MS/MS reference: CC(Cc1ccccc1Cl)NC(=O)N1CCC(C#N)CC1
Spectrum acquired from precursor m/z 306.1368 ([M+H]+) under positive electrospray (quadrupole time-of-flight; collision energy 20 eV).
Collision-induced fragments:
68.0495 3 C4H6N+
94.0654 9 C6H8N+
111.0921 100 C6H11N2+
125.0159 10 C7H6Cl+
137.0716 66 C7H9N2O+
153.0472 9 C9H10Cl+
154.0982 30 C7H12N3O+
306.1372 68 C16H21ClN3O+
CCS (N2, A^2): 169.9
